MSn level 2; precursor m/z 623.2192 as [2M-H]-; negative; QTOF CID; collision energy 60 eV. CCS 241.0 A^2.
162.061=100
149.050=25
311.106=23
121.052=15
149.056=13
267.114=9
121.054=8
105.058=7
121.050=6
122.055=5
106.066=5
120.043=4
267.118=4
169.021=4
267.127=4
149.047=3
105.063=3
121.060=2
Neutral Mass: 312.1144
Formula: C14H20N2O4S
Fragments: 311.106 C14H19N2O4S-, 162.061 C6H12NO2S-, 106.066 C7H8N-, 105.058 C7H7N-
Smiles: CC1CCCN(S(=O)(=O)N(C)c2ccc(C(=O)O)cc2)C1
